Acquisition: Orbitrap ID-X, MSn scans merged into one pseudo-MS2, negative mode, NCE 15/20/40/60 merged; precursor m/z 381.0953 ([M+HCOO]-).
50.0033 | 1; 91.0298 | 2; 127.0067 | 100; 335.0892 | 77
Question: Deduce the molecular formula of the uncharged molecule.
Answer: C13H16ClF3N4O
Question: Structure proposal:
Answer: c1(NC(=O)NCC2CCN(CC(F)(F)F)C2)cncc(Cl)c1
